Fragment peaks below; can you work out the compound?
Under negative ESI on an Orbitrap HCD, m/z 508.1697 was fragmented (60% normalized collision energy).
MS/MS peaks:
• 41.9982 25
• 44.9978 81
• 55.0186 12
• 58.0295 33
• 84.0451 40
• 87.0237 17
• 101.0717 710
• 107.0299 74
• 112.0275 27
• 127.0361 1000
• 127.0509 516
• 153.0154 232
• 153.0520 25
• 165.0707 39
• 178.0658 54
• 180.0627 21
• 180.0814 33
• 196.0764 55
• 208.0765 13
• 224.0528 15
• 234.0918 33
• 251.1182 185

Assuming [M+HCOO]-, what neutral mass results? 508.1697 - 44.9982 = 463.1715 Da.
Mass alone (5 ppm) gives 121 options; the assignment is C26H23F2N3O3, error +1.6 ppm, RDBE 16.
Which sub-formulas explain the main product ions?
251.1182 C16H15N2O-, loss of C11H9F2NO4
153.0154 C8H3F2O-, loss of C19H21N3O4
127.0509 C5H7N2O2-, loss of C22H17F2NO3
107.0299 C7H4F-, loss of C20H20FN3O5
101.0717 C4H9N2O-, loss of C23H15F2NO4
State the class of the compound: Organic acids and derivatives > Carboxylic acids and derivatives > Amino acids, peptides, and analogues
Everything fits CC(NC(=O)Cc1cc(F)cc(F)c1)C(=O)NC1C(=O)N(C)c2ccccc2-c2ccccc21, a C26H23F2N3O3 molecule.
